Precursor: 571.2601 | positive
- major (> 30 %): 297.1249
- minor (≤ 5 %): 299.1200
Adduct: [2M+Na]+
Formula: C12H22N2O3S
Instrument: Bruker timsTOF Pro 2
Collision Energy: 40 eV
Ccs: 231.9
